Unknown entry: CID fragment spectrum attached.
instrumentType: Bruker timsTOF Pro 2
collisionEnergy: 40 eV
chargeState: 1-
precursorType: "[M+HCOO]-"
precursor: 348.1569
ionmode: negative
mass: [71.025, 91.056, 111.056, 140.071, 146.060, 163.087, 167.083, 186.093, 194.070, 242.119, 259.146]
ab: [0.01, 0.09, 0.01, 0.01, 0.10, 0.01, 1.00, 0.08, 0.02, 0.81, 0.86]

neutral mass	303.1583
precursor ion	C17H22N3O5-
fragments	259.146 C15H19N2O2-, 242.119 C15H16NO2-, 186.093 C12H12NO-, 167.083 C8H11N2O2-, 146.060 C9H8NO-, 91.056 C7H7-
formula	C16H21N3O3
rdbe	8
groups	amide, urea, benzene ring
smiles	NC(=O)NC(Cc1ccccc1)C(=O)NC1CC2CCC1O2
